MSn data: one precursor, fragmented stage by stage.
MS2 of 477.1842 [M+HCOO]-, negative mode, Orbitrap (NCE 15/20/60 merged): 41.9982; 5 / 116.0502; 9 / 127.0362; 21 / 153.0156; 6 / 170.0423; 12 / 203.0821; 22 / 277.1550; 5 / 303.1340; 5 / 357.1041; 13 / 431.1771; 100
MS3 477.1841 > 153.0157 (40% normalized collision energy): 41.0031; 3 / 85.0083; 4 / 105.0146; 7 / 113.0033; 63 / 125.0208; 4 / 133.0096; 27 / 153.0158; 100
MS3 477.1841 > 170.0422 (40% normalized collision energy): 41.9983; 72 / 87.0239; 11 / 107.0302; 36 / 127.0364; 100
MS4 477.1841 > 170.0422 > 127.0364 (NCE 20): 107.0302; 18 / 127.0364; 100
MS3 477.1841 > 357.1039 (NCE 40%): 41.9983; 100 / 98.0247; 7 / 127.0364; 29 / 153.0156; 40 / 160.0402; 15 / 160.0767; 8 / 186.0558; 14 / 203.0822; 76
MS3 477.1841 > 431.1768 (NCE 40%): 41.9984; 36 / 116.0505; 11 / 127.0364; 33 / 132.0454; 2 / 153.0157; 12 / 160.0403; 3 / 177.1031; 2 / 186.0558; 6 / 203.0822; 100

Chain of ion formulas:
C24H27F2N2O6- -(C16H24N2O5)-> C8H3F2O-
C24H27F2N2O6- -(C16H21NO5)-> C8H6F2NO- -(CHNO)-> C7H5F2-
C24H27F2N2O6- -(CH2O2)-> C23H25F2N2O4-
Formula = C23H26F2N2O4
Smiles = CC(NC(=O)Cc1cc(F)cc(F)c1)C(=O)NC(C(=O)OC(C)(C)C)c1ccccc1
Name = dapt
